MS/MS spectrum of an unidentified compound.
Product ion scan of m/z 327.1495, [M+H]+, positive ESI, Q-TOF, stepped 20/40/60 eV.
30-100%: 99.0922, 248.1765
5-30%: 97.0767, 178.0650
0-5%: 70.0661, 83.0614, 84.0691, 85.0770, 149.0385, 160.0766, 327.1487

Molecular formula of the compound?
C14H22N4O3S
Give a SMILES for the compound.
S(N)(=O)(=O)N1CCN(CC(=O)Nc2cc(C)cc(C)c2)CC1
